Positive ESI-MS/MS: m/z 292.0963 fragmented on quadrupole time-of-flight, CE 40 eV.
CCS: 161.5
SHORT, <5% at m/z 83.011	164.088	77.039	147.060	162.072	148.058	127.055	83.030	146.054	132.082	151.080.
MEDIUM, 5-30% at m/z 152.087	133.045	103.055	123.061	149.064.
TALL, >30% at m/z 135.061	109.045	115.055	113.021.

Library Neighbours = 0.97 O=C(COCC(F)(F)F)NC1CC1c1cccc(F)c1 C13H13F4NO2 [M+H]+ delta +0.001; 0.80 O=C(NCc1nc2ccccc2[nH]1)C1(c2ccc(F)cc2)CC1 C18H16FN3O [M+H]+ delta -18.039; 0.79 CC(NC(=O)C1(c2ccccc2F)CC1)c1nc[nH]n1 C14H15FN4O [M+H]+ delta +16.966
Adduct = [M+H]+
Formula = C13H13F4NO2
Fragments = 152.087 C9H11FN+, 149.064 C9H8FN+, 135.061 C9H8F+, 133.045 C9H6F+, 115.055 C9H7+, 113.021 C3H4F3O+, 109.045 C7H6F+, 83.011 C2H2F3+
Diagnostic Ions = 109.045 = fluorobenzyl
Smiles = O=C(COCC(F)(F)F)NC1CC1c1ccc(F)cc1
